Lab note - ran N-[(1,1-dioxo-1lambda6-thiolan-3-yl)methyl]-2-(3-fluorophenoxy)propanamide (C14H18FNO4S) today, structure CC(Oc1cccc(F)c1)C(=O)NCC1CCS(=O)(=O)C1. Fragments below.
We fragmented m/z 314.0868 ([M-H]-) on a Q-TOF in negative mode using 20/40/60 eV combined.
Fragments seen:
high, >30%:
111.025 [C6H4FO-], 242.066 [C11H13FNO2S-]
mid, 5-30%:
91.019 [C6H3O-], 314.087 [C14H17FNO4S-]
low, <5%:
63.963 [O2S-], 64.971 [HO2S-], 110.040, 178.104 [C11H13FN-]
